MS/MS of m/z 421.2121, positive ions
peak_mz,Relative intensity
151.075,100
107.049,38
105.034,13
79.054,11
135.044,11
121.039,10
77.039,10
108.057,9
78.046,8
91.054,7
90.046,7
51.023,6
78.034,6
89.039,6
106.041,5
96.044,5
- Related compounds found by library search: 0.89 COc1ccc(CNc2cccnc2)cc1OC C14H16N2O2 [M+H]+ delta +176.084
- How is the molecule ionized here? [M+H]+
- Monoisotopic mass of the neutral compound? 420.2049
- Possible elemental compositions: C25H28N2O4 (-0.2 ppm), C21H35F2O2PS (-3.6 ppm), C15H30Cl2N10 (+3.9 ppm), C16H27F3N8S (+4.0 ppm), C18H33FN4O2S2 (+4.6 ppm); 59 CHNOPSFCl formulas within 5 ppm
- Assigned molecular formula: C25H28N2O4
- Precursor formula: C25H29N2O4+
- Informative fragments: 107.049 = hydroxybenzyl; 105.034 = benzoyl; 91.054 = benzyl/tropylium; 77.039 = phenyl
- Best-matching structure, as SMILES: COc1ccc(CN(C(=O)c2ccc(OCC(C)C)cc2)c2ccccn2)cc1OC
- Instrument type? Orbitrap ID-X, MSn scans merged into one pseudo-MS2
- Energy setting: stepped or merged NCE 15/20/40/60
